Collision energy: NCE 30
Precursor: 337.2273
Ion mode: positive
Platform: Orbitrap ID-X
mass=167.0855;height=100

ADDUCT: [M+H]+
FORMULA: C22H28N2O
PRECURSOR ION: C22H29N2O+
SMILES: CC(C)(C)NC(=O)C1CCN(C(c2ccccc2)c2ccccc2)C1
